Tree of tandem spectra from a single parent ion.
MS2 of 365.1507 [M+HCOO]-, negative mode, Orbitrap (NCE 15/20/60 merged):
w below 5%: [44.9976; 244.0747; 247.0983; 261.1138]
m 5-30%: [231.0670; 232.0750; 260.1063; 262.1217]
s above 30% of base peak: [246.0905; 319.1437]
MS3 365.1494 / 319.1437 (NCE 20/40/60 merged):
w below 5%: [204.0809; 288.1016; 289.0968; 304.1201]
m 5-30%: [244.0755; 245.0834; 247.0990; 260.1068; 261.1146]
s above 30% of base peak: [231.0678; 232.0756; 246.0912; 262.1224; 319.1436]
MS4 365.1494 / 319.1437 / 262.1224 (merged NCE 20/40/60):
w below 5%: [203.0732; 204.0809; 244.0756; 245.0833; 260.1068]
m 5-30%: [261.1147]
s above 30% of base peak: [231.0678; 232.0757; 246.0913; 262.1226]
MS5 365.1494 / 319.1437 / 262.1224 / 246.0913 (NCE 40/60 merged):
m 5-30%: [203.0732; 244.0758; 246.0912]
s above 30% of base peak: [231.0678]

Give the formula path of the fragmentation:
C21H21N2O4-, minus CH2O2 gives C20H19N2O2-, minus C2H3NO gives C18H16NO-, minus CH4 gives C17H12NO-
Question: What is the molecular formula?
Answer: C20H20N2O2
Question: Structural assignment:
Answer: c1(OC)cccc(-c2[nH]c3ccccc3c2C2CCC(=O)N2C)c1
